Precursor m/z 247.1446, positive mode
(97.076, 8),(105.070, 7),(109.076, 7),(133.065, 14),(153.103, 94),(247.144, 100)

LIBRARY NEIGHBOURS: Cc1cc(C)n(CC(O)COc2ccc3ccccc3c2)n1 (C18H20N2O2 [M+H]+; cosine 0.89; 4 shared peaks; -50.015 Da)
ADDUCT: [M+H]+
FORMULA: C14H18N2O2
PRECURSOR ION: C14H19N2O2+
FRAGMENTS: 153.103 C8H13N2O+; 133.065 C9H9O+; 97.076 C5H9N2+
SMILES: Cc1cc(C)n(CC(O)COc2ccccc2)n1
NAME: 1-(3,5-dimethyl-1H-pyrazol-1-yl)-3-phenoxypropan-2-ol
INSTRUMENT: Bruker timsTOF Pro 2
COLLISION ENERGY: 20 eV
CCS: 156.7
